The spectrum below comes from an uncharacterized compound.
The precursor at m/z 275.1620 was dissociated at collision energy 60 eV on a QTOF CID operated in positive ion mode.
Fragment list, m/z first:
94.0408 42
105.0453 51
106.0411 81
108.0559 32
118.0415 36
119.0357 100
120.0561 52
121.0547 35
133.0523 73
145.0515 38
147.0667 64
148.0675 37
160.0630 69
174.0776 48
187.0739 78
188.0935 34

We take [M+H]+, so the intact neutral weighs 275.1620 - 1.0073 = 274.1547 Da.
14 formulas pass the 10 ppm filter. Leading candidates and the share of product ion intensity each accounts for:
C15H21F3O +1.0 ppm, 18%
C13H18N6O +1.9 ppm, 92%
C10H19FN6O2 -2.3 ppm, 25%
C12H22N2O5 +6.8 ppm, 17%
Fragment-based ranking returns C13H18N6O; error = +1.9 ppm, RDBE = 8.
Consistent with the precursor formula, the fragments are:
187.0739 C8H7N6+, loss of C5H12O
160.0630 C7H6N5+, loss of C6H13NO
133.0523 C6H5N4+, loss of C7H14N2O
119.0357 C5H3N4+, loss of C8H16N2O
106.0411 C5H4N3+, loss of C8H15N3O
Likely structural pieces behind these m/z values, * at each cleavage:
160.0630 *c1ncnc(-n2cccn2)c1N
Identity: 4-(2-methyl-1,4-oxazepan-4-yl)-6-(1H-pyrazol-1-yl)pyrimidin-5-amine, C13H18N6O, structure CC1CN(c2ncnc(-n3cccn3)c2N)CCCO1.
